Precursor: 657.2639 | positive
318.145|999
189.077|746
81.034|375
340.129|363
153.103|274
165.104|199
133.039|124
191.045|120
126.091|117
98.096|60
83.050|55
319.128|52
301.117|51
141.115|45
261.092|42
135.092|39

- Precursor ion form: [2M+Na]+
- Predicted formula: C16H19N3O4
- Functional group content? amide, benzene ring, piperidine
- Compound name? 5-[2-(4-methylpiperidin-1-yl)-2-oxoethoxy]-1,3-benzoxazole-2-carboxamide
- Give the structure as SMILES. CC1CCN(C(=O)COc2ccc3oc(C(N)=O)nc3c2)CC1
- Instrument: Bruker timsTOF Pro 2
- Collision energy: 60 eV
- CCS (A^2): 246.0
